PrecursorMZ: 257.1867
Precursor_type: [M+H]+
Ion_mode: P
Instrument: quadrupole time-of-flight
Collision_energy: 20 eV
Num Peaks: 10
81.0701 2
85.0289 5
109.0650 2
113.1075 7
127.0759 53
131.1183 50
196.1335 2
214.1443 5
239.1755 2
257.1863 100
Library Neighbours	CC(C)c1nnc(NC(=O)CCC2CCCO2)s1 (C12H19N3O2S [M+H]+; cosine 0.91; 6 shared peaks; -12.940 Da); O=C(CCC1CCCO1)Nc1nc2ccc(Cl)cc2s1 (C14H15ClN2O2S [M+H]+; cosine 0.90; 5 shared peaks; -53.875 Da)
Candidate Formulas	C13H24N2O3 (+2.9 ppm), C11H21FN6 (-6.8 ppm), C13H24F4 (-7.8 ppm)
Formula	C13H24N2O3
Precursor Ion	C13H25N2O3+
Fragments	131.1183 C6H15N2O+; 127.0759 C7H11O2+; 113.1075 C6H13N2+
Groups	amide, alcohol, tertiary amine, piperazine
Smiles	O=C(CCC1CCCO1)N1CCN(CCO)CC1
